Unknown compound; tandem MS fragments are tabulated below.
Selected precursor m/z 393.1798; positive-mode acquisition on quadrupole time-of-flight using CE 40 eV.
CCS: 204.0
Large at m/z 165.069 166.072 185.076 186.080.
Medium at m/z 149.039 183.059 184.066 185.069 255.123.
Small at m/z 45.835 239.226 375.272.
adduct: [M+NH4]+
neutral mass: 375.1462
precursor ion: C18H26ClN6O2+
fragments: 186.080 C8H13ClN3+; 184.066 C8H11ClN3+
formula: C18H22ClN5O2
rdbe: 10
groups: amide, alcohol, pyrazole, aryl chloride
smiles: O=C(NC1CC(Cn2cc(Cl)cn2)CC1O)c1cnc2c(n1)CCCC2
